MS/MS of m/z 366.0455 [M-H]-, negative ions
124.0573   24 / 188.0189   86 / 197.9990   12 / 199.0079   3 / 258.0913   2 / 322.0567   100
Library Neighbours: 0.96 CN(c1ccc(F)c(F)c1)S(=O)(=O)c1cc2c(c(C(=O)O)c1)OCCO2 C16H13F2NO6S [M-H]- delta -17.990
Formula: C16H14FNO6S
Groups: carboxylic acid, aniline nitrogen, sulfonamide, benzene ring, aryl fluoride
Smiles: CN(c1ccc(F)cc1)S(=O)(=O)c1cc2c(c(C(=O)O)c1)OCCO2
Name: 7-[(4-fluorophenyl)(methyl)sulfamoyl]-2,3-dihydro-1,4-benzodioxine-5-carboxylic acid
Instrument: Bruker timsTOF Pro 2
Collision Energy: 20 eV
Ccs: 181.7
